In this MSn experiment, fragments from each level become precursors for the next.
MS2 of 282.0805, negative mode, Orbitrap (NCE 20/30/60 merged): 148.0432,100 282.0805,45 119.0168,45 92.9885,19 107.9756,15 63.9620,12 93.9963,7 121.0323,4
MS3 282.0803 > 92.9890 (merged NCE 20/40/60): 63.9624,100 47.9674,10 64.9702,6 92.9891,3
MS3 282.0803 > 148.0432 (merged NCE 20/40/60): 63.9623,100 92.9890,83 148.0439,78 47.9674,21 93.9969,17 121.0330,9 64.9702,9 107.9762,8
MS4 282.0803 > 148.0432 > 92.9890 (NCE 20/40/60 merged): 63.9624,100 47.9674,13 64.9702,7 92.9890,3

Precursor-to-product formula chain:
C13H16NO4S- -(C12H13O2)-> CH3NO2S-
C13H16NO4S- -(C8H6O2)-> C5H10NO2S- -(C4H7)-> CH3NO2S-
ADDUCT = [M-H]-
FORMULA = C13H17NO4S
SMILES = CN(Cc1ccc(C(=O)O)cc1)S(=O)(=O)CC1CC1
